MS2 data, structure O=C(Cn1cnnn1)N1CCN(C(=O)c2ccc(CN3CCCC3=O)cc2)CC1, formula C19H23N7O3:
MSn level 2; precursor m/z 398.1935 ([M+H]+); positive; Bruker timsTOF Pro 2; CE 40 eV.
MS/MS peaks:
202.0868 100 C12H12NO2+
174.0924 14 C11H12NO+
91.0544 5 C7H7+
166.0851 4
89.0384 3 C7H5+
Collision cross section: 182.5
